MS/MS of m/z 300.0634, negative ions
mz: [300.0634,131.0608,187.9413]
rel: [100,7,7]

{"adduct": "[M-H]-", "formula": "C15H15N3S2", "rdbe": "10", "name": "(2',4'-Dimethyl-[4,5']bithiazolyl-2-yl)-p-tolyl-amine", "smiles": "Cc1ccc(Nc2nc(-c3sc(C)nc3C)cs2)cc1", "instrument": "Orbitrap ID-X", "collision_energy": "20% (normalized)"}
